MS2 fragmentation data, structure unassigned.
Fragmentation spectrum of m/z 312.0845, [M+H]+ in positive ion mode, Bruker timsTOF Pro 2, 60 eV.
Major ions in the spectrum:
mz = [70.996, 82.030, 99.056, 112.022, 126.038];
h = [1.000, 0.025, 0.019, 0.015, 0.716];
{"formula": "C13H17N3O2S2", "smiles": "CCc1nc(CSC(C)C(=O)Nc2cc(C)no2)cs1", "name": "2-{[(2-ethyl-1,3-thiazol-4-yl)methyl]sulfanyl}-N-(3-methyl-1,2-oxazol-5-yl)propanamide"}
